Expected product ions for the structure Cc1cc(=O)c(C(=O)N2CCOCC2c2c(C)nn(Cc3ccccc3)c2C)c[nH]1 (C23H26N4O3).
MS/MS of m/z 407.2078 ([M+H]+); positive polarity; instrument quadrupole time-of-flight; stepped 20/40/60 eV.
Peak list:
major: 91.0549 [C7H7+],135.0559 [C7H7N2O+],136.0402 [C7H6NO2+],179.0821 [C9H11N2O2+],407.2087 [C23H27N4O3+] | moderate: 229.1329 [C14H17N2O+],272.1768 [C16H22N3O+] | minor: 108.0451 [C6H6NO+]
CCS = 185.6
